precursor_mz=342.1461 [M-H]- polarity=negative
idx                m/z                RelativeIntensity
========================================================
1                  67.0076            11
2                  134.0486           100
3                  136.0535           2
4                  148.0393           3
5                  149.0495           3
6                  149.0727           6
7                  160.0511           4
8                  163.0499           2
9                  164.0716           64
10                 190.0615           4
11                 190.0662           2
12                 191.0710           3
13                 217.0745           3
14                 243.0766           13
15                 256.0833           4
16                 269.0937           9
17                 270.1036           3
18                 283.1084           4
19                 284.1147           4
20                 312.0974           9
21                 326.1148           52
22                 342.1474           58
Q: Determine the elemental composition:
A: C18H21N3O4
Q: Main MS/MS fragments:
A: 326.1148 C17H16N3O4-; 312.0974 C16H14N3O4-; 284.1147 C16H16N2O3-; 269.0937 C15H13N2O3-; 190.0615 C9H8N3O2-; 164.0716 C9H10NO2-; 160.0511 C8H6N3O-; 134.0486 C7H6N2O-
Q: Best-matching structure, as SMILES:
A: COc1cc(CN(C)C(=O)c2cc(=O)[nH]c(C3CC3)n2)cc(OC)c1
Q: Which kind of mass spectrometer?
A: Bruker timsTOF Pro 2
Q: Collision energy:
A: 40 eV
Q: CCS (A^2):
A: 187.7
